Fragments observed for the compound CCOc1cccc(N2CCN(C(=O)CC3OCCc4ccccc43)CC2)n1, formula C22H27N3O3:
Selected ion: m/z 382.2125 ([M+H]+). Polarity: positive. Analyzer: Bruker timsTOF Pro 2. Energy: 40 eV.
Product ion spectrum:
m/z (Th), abundance
105.0702, 9
115.0549, 3
129.0703, 2
133.0652, 100
137.0713, 10
163.0875, 4
164.0831, 3
165.1028, 6
180.1138, 3
192.1143, 2
206.0933, 8
208.1452, 16
234.1246, 13
